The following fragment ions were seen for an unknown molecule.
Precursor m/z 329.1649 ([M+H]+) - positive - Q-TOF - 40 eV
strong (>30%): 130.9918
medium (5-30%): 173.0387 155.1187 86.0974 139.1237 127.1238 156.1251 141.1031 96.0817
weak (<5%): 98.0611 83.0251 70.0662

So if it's [M+H]+, the molecule itself is 329.1649 - 1.0073 = 328.1576 Da.
Searched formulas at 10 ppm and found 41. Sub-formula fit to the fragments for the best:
C14H24N4O3S +2.2 ppm, 83%
C13H26ClFN2O4 +3.4 ppm, 62%
C12H26FN2O5P +3.9 ppm, 39%
Formula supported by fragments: C14H24N4O3S, +2.2 ppm, RDBE 5.
Fragment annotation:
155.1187 C8H15N2O+, loss of C6H10N2O2S
141.1031 C7H13N2O+, loss of C7H12N2O2S
139.1237 C8H15N2+, loss of C6H10N2O3S
130.9918 C3H3N2O2S+, loss of C11H22N2O
127.1238 C7H15N2+, loss of C7H10N2O3S
96.0817 C6H10N+, loss of C8H15N3O3S
86.0974 C5H12N+, loss of C9H13N3O3S
Fragment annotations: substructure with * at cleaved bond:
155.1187 *N1C(C)C(=O)N(C)C(C)C1C
130.9918 *n1cc(S(*)(=O)=O)cn1
86.0974 *C(C)C(C)N(*)C
Structure: CC1C(C)N(S(=O)(=O)c2cnn(C(C)C)c2)C(C)C(=O)N1C (C14H24N4O3S).
